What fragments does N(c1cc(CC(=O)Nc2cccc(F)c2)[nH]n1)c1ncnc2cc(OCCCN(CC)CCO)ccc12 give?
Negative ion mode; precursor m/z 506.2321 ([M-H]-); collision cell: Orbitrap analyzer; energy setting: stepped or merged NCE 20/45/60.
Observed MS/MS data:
(159.0437, 3)
(160.0514, 3) C8H6N3O-
(198.0542, 9)
(199.0622, 3)
(210.0667, 8)
(211.0623, 2) C11H7N4O-
(238.0727, 43) C12H8N5O-
(239.0805, 52)
(240.0883, 14) C12H10N5O-
(314.1614, 3)
(335.0943, 4)
(369.2031, 48) C19H25N6O2-
(395.1824, 5) C20H23N6O3-
(438.0966, 7)
(506.2305, 100) C26H29FN7O3-
